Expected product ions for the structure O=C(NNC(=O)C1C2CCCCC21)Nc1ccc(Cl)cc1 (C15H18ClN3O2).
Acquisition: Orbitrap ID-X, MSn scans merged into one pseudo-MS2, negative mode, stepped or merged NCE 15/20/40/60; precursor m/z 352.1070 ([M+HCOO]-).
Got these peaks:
41.9984 / 18 <CNO-> | 57.0093 / 3 <CHN2O-> | 153.1032 / 100 <C8H13N2O-> | 179.0822 / 11 <C9H11N2O2-> | 306.1004 / 32 <C15H17ClN3O2->
